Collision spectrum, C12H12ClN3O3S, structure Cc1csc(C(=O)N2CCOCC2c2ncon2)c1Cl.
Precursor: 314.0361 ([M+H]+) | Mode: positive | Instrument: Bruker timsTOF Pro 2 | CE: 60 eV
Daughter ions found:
Peak m/z	Abund (%)	label
68.980	4
78.941	15
87.000	26
94.995	10	C5H3S+
96.003	8	C5H4S+
130.972	27	C5H4ClS+
158.967	100	C6H4ClOS+
